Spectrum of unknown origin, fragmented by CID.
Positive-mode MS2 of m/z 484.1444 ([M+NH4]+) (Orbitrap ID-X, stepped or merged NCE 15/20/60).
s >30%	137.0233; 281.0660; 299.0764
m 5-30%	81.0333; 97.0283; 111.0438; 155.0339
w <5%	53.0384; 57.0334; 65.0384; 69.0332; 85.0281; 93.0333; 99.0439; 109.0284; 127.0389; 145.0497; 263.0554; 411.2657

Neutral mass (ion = [M+NH4]+): 484.1444 - 18.0338 = 466.1106 Da.
Within 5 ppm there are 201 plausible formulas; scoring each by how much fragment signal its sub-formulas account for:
C20H23ClF4N2O2S +0.2 ppm, 100%
C13H17F3N10O4S -0.3 ppm, 100%
C15H15FN10O7 -0.7 ppm, 100%
C21H27ClF3O2PS -0.9 ppm, 100%
C21H22O12 -1.2 ppm, 100%
Result: C21H22O12 (-1.2 ppm, RDBE 11). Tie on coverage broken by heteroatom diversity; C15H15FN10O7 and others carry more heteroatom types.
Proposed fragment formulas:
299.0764 C13H15O8+, loss of C8H11NO4
281.0660 C13H13O7+, loss of C8H13NO5
155.0339 C7H7O4+, loss of C14H19NO8
137.0233 C7H5O3+, loss of C14H21NO9
127.0389 C6H7O3+, loss of C15H19NO9
111.0438 C6H7O2+, loss of C15H19NO10
97.0283 C5H5O2+, loss of C16H21NO10
81.0333 C5H5O+, loss of C16H21NO11
69.0332 C4H5O+, loss of C17H21NO11
Confirmed: COc1cc(C(=O)O)ccc1OC1OC(COC(=O)c2ccc(O)c(O)c2)C(O)C(O)C1O (C21H22O12).
